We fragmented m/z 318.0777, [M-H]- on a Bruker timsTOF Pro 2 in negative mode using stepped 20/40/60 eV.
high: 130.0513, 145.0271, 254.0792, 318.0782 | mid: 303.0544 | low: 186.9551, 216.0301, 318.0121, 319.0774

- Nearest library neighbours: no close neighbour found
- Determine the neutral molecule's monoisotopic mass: 319.0854
- Candidate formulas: C14H16F3NO2S (-1.3 ppm), C10H22ClNO6S (-2.1 ppm), C8H16ClF2N5O4 (-2.9 ppm), C9H15Cl2N9 (+7.0 ppm), C12H18NO7P (+9.1 ppm); 66 CHNOPSFCl formulas within 10 ppm
- Molecular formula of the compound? C14H16F3NO2S
- Annotate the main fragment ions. 303.0544 C13H12F3NO2S-, 254.0792 C13H11F3NO-, 145.0271 C7H4F3-
- Annotated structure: CS(=O)C1(CNC(=O)c2cccc(C(F)(F)F)c2)CCC1
